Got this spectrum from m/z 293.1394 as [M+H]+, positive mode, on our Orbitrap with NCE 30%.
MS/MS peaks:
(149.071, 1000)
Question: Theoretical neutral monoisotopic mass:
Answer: 292.1324
Question: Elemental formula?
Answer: C17H16N4O
Question: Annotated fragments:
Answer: 149.071 C8H9N2O+
Question: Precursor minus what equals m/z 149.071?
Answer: C9H8N2
Question: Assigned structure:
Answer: O=C(Nc1cccc2cccnc12)c1cnn2c1CCCC2
